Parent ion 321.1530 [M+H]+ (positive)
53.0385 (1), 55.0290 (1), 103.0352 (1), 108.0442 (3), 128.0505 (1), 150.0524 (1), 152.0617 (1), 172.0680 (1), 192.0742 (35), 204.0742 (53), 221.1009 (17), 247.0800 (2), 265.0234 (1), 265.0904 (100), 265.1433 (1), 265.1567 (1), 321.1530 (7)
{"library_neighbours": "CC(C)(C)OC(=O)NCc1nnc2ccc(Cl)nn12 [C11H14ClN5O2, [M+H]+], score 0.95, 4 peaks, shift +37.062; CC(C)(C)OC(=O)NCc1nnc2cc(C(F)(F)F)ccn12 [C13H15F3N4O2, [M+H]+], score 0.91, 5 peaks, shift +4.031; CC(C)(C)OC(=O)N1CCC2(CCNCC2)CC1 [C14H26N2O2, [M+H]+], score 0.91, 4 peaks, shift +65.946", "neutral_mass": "320.1460", "candidate_formulas": "C18H22ClFN2 (+0.5 ppm), C13H19F3N4O2 (-0.9 ppm), C8H20ClF3N8 (+1.8 ppm), C18H24O3S (+3.5 ppm); 17 CHNOPSFCl formulas within 5 ppm", "formula": "C13H19F3N4O2", "fragments": "265.0904 C9H12F3N4O2+, 221.1009 C8H12F3N4+, 204.0742 C8H9F3N3+, 192.0742 C7H9F3N3+", "smiles": "C1CC(C(F)(F)F)Cn2c1nnc2CNC(=O)OC(C)(C)C", "instrument": "Orbitrap ID-X", "collision_energy": "merged NCE 20/30/60"}
